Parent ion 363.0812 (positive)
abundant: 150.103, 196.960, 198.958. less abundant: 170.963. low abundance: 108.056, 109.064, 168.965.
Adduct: [M+H]+
Neutral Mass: 362.0742
Formula: C16H19BrN4O
Fragments: 196.960 C8H6BrO+; 168.965 C7H6Br+; 150.103 C8H12N3+; 108.056 C5H6N3+
Groups: amide; benzene ring; aryl bromide
Smiles: n1nc2n(c1CCNC(=O)c1c(C)cccc1Br)CCCC2
Instrument: Bruker timsTOF Pro 2
Collision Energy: 40 eV
Ccs: 174.1
